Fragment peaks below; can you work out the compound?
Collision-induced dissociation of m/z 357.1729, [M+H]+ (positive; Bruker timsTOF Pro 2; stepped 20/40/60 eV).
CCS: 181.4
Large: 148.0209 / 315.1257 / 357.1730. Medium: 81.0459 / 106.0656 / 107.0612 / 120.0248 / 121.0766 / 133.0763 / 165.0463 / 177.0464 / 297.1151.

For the [M+H]+ case the neutral comes to 357.1729 - 1.0073 = 356.1656 Da.
Accurate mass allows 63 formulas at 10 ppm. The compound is C19H21FN4O2 (+2.2 ppm, 11 rings plus double bonds).
Which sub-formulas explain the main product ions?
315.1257 C16H16FN4O2+, loss of propene (C3H6)
297.1151 C16H14FN4O+, loss of C3H8O
177.0464 C9H6FN2O+, loss of C10H16N2O
165.0463 C8H6FN2O+, loss of C11H16N2O
148.0209 C8H3FNO+, loss of C11H19N3O
133.0763 C8H9N2+, loss of C11H13FN2O2
121.0766 C7H9N2+, loss of C12H13FN2O2
120.0248 C7H3FN+, loss of C12H19N3O2
106.0656 C7H8N+, loss of C12H14FN3O2
Cleavage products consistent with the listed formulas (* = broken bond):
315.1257 *n1cc(C2CN(C(=O)c3cccc(F)c3C#N)CC2CO)cn1
165.0463 *N(*)C(=O)c1cccc(F)c1C#N
148.0209 *C(=O)c1cccc(F)c1C#N
133.0763 *CC(*)c1cnn(C(C)C)c1
On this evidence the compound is 2-fluoro-6-[(3S,4R)-3-(hydroxymethyl)-4-[1-(propan-2-yl)-1H-pyrazol-4-yl]pyrrolidine-1-carbonyl]benzonitrile (C19H21FN4O2), SMILES CC(C)n1cc(C2CN(C(=O)c3cccc(F)c3C#N)CC2CO)cn1.
